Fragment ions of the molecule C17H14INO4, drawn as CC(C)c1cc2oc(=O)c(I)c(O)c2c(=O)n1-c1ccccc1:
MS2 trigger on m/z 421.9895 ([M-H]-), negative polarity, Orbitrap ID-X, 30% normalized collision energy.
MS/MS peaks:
126.904 : 100 I-
190.898 : 11
377.997 : 9 C16H13INO2-
